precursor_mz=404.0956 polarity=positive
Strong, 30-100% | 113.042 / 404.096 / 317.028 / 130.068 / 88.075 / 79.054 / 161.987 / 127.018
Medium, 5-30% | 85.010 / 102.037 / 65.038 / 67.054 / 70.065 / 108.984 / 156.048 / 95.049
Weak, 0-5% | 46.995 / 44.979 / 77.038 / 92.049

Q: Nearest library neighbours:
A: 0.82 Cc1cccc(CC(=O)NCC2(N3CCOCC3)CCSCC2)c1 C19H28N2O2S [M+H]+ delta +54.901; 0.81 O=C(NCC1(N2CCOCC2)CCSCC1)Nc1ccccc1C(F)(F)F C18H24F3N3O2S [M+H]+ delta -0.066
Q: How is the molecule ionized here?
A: [M+H]+
Q: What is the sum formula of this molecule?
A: C17H23Cl2N3O2S
Q: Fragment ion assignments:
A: 317.028 C13H15Cl2N2OS+; 161.987 C6H6Cl2N+; 130.068 C6H12NS+; 113.042 C6H9S+; 88.075 C4H10NO+
Q: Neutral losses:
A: C4H9NO (morpholine) to 317.028
Q: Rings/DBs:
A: 7
Q: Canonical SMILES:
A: O=C(NCC1(N2CCOCC2)CCSCC1)Nc1ccc(Cl)c(Cl)c1
Q: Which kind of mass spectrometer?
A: Orbitrap ID-X, MSn scans merged into one pseudo-MS2
Q: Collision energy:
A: NCE 20/30/40/60 merged
